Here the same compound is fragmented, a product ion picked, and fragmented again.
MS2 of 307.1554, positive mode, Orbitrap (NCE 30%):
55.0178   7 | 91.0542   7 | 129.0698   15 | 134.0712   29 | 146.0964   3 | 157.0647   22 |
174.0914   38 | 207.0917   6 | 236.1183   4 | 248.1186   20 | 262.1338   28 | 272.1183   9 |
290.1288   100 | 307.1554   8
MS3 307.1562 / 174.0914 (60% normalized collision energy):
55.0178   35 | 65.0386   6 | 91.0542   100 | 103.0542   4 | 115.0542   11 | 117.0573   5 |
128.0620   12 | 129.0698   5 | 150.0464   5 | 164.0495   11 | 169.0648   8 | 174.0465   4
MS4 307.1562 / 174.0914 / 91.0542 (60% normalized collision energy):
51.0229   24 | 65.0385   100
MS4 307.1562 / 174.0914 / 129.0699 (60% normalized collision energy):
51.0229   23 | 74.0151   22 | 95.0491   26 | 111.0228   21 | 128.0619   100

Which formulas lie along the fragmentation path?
C18H19N4O+, minus C7H7N3 gives C11H12NO+, minus C4H5NO gives C7H7+
C18H19N4O+, minus C7H7N3 gives C11H12NO+, minus CH3NO gives C10H9+
1. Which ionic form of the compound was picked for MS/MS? [M+H]+
2. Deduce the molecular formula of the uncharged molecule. C18H18N4O
3. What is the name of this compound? rac-4-methyl-6-{[(2R,3S)-6-oxo-2-phenylpiperidin-3-yl]amino}pyridine-3-carbonitrile
4. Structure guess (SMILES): Cc1cc(NC2CCC(=O)NC2c2ccccc2)ncc1C#N
